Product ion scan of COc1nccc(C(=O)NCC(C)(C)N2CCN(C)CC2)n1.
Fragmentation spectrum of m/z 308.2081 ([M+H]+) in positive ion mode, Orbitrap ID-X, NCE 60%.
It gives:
Major, over 30%: [55.054 [C4H7+] 58.065 [C3H8N+] 101.107 [C5H13N2+] 109.039 [C5H5N2O+] 136.050 [C6H6N3O+] 190.098 [C10H12N3O+]]
Moderate, 5 to 30%: [42.034 [C2H4N+] 44.049 [C2H6N+] 82.028 95.024 [C4H3N2O+] 99.091 [C5H11N2+] 106.065 [C7H8N+] 149.071 150.066 [C7H8N3O+] 175.074 [C9H9N3O+]]
Minor, up to 5%: [158.071 [C9H8N3+]]
